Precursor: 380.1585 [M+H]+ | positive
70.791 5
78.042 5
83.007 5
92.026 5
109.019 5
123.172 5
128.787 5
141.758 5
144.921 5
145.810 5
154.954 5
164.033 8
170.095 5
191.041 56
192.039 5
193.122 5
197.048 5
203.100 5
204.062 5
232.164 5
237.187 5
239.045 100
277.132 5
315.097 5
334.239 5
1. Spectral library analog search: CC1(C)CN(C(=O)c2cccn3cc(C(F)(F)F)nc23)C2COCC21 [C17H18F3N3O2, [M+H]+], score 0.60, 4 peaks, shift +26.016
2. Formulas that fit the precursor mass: C19H20F3N3O2 (+1.2 ppm), C13H26Cl2F3N5 (-1.4 ppm), C9H21F4N9OS (-3.6 ppm); 91 CHNOPSFCl formulas within 10 ppm
3. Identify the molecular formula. C19H20F3N3O2
4. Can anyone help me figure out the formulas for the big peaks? 277.132 C18H17N2O+, 239.045 C11H6F3N2O+, 191.041 C10H5F2N2+
5. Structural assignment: O=C(c1ccc(-n2ccc(C(F)(F)F)n2)cc1)N1CCCC(O)(C2CC2)C1
6. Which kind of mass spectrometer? Bruker timsTOF Pro 2
7. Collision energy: 20/40/60 eV combined
8. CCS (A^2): 211.9
